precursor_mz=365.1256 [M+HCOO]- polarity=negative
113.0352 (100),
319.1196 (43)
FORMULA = C18H16N4O2
SMILES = CNC(=O)CNC(=O)c1cc(-c2ccccn2)nc2ccccc12
INSTRUMENT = Orbitrap ID-X
COLLISION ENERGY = 30% (normalized)
